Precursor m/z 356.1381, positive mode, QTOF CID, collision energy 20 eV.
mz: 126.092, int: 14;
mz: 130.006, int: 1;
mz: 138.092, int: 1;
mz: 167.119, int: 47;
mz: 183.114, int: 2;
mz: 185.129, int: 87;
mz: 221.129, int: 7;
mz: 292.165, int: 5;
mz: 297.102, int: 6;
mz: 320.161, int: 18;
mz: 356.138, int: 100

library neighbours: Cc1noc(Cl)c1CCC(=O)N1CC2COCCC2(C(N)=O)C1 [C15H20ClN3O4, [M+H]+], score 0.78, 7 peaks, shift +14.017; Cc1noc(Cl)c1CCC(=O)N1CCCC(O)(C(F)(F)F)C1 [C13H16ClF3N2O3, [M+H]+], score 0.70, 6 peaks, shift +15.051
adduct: [M+H]+
formula: C16H22ClN3O4
fragments: 320.161 C16H22N3O4+, 221.129 C12H17N2O2+, 185.129 C9H17N2O2+, 167.119 C9H15N2O+, 126.092 C7H12NO+
neutral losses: ClH (hydrogen chloride) to 320.161
rdbe: 7
groups: amide; pyrrolidine; aryl chloride
smiles: CNC(=O)C12CCOCC1CN(C(=O)CCc1c(C)noc1Cl)C2
